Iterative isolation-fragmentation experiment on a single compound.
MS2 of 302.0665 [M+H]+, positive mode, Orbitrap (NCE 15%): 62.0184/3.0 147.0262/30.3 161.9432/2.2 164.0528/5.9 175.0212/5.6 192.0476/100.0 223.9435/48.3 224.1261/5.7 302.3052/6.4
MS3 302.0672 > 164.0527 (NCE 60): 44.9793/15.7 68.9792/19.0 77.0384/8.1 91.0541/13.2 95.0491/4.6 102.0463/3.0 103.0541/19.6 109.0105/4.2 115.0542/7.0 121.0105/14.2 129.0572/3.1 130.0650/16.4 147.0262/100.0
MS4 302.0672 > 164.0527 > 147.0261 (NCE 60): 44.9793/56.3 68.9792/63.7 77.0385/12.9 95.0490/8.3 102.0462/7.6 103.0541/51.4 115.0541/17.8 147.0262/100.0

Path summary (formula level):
C16H16NOS2+ -(C7H6OS)-> C9H10NS+ -(H3N)-> C9H7S+
- Chemical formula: C16H15NOS2
- Can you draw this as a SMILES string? S(c1ccccc1)C1(Sc2ccccc2)CCNC1=O
- Any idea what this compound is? 3,3-bis(phenylsulfanyl)-2-pyrrolidinone
